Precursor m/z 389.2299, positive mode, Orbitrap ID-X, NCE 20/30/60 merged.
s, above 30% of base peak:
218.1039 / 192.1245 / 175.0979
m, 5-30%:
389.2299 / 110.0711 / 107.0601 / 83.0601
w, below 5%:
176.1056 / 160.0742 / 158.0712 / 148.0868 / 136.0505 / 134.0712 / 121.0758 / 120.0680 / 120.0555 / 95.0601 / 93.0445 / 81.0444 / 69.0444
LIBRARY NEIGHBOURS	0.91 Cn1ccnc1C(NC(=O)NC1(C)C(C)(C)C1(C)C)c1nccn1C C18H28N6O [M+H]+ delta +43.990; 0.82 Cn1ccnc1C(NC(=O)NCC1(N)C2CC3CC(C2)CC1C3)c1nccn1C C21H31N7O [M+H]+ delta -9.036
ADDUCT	[M+H]+
CANDIDATE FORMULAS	C19H33F5S (+0.8 ppm), C19H28N6O3 (+0.9 ppm), C17H30F2N6S (+1.4 ppm), C16H29FN6O4 (-2.1 ppm); 28 CHNOPSFCl formulas within 5 ppm
FORMULA	C19H28N6O3
SMILES	c1cn(C)c(C(NC(=O)NC(C)C2CC(C(=O)O)C2(C)C)c2nccn2C)n1
